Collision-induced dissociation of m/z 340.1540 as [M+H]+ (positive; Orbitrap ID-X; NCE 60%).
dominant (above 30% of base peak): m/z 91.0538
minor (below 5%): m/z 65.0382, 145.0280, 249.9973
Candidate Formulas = C20H21NO4 (-1.0 ppm), C21H22FNS (+3.0 ppm), C13H23F6NS (+3.5 ppm), C13H18F5N5 (-4.5 ppm), C21H17N5 (-4.9 ppm); 26 CHNOPSFCl formulas within 5 ppm
Formula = C20H21NO4
Fragments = 145.0280 C9H5O2+; 91.0538 C7H7+
Rdbe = 11
Smiles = CCOC(=O)COc1cccc2c1CCN(Cc1ccccc1)C2=O
